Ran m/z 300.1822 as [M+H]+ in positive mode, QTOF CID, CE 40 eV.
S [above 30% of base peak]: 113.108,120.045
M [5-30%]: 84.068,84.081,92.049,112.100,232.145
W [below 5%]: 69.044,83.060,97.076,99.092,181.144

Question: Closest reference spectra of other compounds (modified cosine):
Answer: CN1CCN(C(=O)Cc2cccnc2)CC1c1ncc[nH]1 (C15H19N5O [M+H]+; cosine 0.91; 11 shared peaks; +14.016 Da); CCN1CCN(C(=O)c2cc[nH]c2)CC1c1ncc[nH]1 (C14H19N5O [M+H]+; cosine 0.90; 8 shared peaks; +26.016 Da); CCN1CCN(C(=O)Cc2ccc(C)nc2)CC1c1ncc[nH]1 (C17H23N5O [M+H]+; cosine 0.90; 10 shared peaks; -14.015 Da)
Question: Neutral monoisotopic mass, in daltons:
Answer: 299.1746
Question: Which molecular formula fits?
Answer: C16H21N5O
Question: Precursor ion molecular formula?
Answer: C16H22N5O+
Question: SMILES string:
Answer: CCN1CCN(C(=O)Cc2ccncc2)CC1c1ncc[nH]1
